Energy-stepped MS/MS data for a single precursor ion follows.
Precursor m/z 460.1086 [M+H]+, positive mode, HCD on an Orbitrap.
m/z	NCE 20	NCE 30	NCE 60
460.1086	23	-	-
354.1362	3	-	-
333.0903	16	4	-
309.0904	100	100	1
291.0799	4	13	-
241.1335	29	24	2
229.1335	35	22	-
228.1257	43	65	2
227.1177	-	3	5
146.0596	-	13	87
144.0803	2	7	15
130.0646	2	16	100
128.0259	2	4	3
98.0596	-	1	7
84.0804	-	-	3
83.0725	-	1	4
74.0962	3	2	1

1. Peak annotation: 333.0903 C16H17N2O4S+; 291.0799 C14H15N2O3S+; 229.1335 C14H17N2O+; 130.0646 C9H8N+
2. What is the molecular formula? C22H22ClN3O4S
3. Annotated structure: O=C(CS(=O)(=O)c1cn(CC(=O)N2CCCC2)c2ccccc12)Nc1cccc(Cl)c1
